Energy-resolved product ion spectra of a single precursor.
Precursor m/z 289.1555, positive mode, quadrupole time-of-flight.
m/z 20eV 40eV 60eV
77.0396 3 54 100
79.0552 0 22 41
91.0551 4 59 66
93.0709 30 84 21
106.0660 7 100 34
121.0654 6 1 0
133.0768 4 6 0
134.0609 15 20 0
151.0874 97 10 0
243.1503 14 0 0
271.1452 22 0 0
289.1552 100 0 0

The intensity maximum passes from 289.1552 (C16H21N2O3+) at low energy to 77.0396 (C6H5+) at high energy.
ADDUCT	[M+H]+
FRAGMENTS	271.1452 C16H19N2O2+, 243.1503 C15H19N2O+, 151.0874 C8H11N2O+, 134.0609 C8H8NO+, 106.0660 C7H8N+, 93.0709 C7H9+, 91.0551 C7H7+, 79.0552 C6H7+
FORMULA	C16H20N2O3
SMILES	CCc1cccc(C(=O)NC2CC3CC(C(=O)O)CC32)n1
